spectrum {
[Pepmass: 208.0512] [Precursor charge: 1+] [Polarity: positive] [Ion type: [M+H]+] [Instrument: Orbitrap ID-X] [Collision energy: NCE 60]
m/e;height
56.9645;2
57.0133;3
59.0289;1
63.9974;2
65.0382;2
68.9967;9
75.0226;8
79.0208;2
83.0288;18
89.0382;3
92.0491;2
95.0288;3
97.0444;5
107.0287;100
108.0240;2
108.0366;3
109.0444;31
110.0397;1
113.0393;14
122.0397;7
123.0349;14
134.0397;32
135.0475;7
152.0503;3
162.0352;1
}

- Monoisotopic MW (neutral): 207.0444
- Best-matching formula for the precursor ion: C9H7FN3O2+
- For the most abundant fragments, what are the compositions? 109.0444 C7H6F+; 97.0444 C6H6F+; 95.0288 C6H4F+; 75.0226 C6H3+
- Suggest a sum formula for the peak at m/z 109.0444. C7H6F+
- What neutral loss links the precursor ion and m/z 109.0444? C2HN3O2
- Class-specific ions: 109.0444 = fluorobenzyl
- Based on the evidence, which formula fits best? C9H6FN3O2
- Hydrogen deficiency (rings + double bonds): 8
- Which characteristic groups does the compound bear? carboxylic acid; benzene ring; aryl fluoride
- Deduced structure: O=C(O)c1cn(-c2ccc(F)cc2)nn1
